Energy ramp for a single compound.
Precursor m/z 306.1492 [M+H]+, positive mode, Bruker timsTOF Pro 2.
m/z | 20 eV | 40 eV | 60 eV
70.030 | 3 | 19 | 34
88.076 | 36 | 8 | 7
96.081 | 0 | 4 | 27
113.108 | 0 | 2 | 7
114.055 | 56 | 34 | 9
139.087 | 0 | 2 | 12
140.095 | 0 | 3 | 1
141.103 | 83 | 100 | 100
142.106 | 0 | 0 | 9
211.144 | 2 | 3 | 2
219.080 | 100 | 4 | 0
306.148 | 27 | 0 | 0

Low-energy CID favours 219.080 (C8H15N2O3S+), whereas high-energy CID favours 141.103 (C7H13N2O+).
Which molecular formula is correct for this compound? C12H23N3O4S
Deduced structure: C1COCCN1C(=O)N1CCCCC1CNS(C)(=O)=O
What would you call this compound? N-{[1-(morpholine-4-carbonyl)piperidin-2-yl]methyl}methanesulfonamide
